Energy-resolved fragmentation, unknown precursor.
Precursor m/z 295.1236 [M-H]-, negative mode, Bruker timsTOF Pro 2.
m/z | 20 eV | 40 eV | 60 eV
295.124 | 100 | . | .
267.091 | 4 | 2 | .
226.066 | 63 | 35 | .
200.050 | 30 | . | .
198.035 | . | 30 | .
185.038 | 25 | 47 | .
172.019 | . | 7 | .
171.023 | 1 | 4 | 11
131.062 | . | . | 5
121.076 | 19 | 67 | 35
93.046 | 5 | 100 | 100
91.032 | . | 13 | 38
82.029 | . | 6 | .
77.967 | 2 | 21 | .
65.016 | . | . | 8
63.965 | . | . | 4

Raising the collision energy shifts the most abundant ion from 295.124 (C13H19N4O2S-) to 93.046 (C5H5N2-).
Question: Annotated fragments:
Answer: 226.066 C9H12N3O2S-, 200.050 C7H10N3O2S-, 198.035 C7H8N3O2S-, 185.038 C7H9N2O2S-, 171.023 C6H7N2O2S-, 121.076 C7H9N2-, 93.046 C5H5N2-
Question: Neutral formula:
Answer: C13H20N4O2S
Question: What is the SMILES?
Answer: c1nn(C2CCC2)cc1S(=O)(=O)NC1CC2(C1)CC2N
